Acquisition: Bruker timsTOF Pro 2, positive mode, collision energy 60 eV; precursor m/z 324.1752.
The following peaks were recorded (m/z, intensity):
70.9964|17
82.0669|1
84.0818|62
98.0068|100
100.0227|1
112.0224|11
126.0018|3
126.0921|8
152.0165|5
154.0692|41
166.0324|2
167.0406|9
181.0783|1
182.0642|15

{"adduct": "[M+H]+", "neutral_mass": "323.1667", "precursor_ion": "C16H26N3O2S+", "diagnostic_ions": "84.0818 = tetrahydropyridinium (piperidine type)", "formula": "C16H25N3O2S", "smiles": "CC(=O)N1CCC(NC(=O)Cc2csc(C(C)(C)C)n2)CC1"}
